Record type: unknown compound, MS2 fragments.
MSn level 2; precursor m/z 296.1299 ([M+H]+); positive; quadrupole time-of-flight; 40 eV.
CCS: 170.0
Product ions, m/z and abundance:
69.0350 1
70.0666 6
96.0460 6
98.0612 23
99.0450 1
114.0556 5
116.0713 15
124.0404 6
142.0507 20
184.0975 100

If [M+H]+ is correct, the neutral compound is 296.1299 - 1.0073 = 295.1226 Da.
Taking C15H18FNO4 from the 26 candidates at 10 ppm (+2.2 ppm error, RDBE 7).
Main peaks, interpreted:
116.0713 C5H10NO2+, loss of C10H9FO2
114.0556 C5H8NO2+, loss of C10H11FO2
98.0612 C5H8NO+, loss of C10H11FO3
70.0666 C4H8N+, loss of C11H11FO4; pyrrolinium (proline/pyrrolidine immonium)
Bond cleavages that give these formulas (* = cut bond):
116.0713 *N1CCC(C(=O)O)C1
114.0556 *N1CCC(C(=O)O)C1
70.0666 *C1CCN(*)C1
These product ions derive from O=C(O)C1CCN(C(=O)CCCOc2cccc(F)c2)C1, molecular formula C15H18FNO4.
